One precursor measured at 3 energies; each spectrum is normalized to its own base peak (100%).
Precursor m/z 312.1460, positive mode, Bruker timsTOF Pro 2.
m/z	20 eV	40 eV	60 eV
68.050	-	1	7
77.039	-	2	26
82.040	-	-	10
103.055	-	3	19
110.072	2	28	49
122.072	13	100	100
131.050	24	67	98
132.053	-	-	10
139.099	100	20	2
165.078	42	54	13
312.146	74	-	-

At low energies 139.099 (C6H11N4+) dominates the spectrum; 122.072 (C6H8N3+) does so at high energies.
How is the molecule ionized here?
[M+H]+
Formula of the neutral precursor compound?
C16H17N5O2
Identify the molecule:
3-[(1-benzofuran-2-yl)methyl]-1-({5H,6H,7H-pyrrolo[2,1-c][1,2,4]triazol-3-yl}methyl)urea
Propose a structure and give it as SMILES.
c1c(CNC(=O)NCc2nnc3n2CCC3)oc2ccccc12
